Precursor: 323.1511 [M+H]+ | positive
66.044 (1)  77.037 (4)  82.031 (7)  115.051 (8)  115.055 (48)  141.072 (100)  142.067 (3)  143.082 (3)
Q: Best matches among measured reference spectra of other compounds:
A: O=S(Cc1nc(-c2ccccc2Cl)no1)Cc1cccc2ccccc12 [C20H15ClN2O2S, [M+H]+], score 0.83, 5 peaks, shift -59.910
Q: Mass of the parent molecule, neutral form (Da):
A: 322.1430
Q: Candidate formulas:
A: C18H18N4O2 (+2.6 ppm), C10H19F5N4O2 (+3.1 ppm), C15H24F2O3S (+7.5 ppm); 39 CHNOPSFCl formulas within 10 ppm
Q: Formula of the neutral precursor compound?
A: C18H18N4O2
Q: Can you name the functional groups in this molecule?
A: urea, benzene ring
Q: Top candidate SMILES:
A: Cc1noc(C2CN(C(=O)NCc3cccc4ccccc34)C2)n1
Q: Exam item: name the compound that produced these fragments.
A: 3-(3-methyl-1,2,4-oxadiazol-5-yl)-N-[(naphthalen-1-yl)methyl]azetidine-1-carboxamide
Q: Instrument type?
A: Bruker timsTOF Pro 2
Q: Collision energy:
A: 60 eV
Q: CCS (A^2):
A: 255.2
